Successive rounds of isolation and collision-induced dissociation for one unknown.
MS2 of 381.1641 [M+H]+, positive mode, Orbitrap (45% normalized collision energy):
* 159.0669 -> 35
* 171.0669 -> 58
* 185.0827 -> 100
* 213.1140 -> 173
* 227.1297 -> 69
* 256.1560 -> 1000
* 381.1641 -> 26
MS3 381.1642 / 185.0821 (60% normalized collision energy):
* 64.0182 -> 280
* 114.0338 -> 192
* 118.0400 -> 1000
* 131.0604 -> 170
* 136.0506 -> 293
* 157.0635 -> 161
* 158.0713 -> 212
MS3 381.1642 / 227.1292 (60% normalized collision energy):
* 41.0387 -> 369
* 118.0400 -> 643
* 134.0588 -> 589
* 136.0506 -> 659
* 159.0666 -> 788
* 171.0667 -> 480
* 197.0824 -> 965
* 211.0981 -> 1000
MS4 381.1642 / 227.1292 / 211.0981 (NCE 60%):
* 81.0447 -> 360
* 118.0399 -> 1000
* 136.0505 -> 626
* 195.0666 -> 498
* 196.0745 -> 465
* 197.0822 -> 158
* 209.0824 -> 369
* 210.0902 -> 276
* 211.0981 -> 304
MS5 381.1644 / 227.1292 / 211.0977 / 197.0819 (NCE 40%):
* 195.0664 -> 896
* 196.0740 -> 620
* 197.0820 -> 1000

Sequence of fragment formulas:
C17H20F3N6O+, minus C7H11F3N2O gives C10H9N4+
C17H20F3N6O+, minus C4H5F3N2O gives C13H15N4+, minus CH4 gives C12H11N4+, minus CH2 gives C11H9N4+
FORMULA: C17H19F3N6O
NAME: Upadacitinib
SMILES: CCC1CN(C(=O)NCC(F)(F)F)CC1c1cnc2cnc3[nH]ccc3n12
